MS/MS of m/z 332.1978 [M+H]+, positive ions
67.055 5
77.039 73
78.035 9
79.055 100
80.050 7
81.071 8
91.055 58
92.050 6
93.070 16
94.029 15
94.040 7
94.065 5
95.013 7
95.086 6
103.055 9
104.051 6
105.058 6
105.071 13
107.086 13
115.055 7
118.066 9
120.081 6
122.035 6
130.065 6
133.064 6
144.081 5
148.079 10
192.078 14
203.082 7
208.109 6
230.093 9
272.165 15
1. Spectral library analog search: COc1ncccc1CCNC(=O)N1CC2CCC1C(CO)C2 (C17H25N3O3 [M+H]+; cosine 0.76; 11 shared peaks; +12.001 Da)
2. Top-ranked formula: C18H25N3O3
3. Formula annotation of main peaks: 230.093 C12H12N3O2+; 192.078 C9H10N3O2+; 107.086 C8H11+; 105.071 C8H9+; 93.070 C7H9+; 91.055 C7H7+; 79.055 C6H7+; 77.039 C6H5+
4. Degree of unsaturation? 8
5. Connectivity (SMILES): COC(=O)c1ccc(N2CC(C)(C)OC3(CC4CCC3C4)C2)nn1
6. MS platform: Bruker timsTOF Pro 2
7. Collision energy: 60 eV
8. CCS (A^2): 182.0
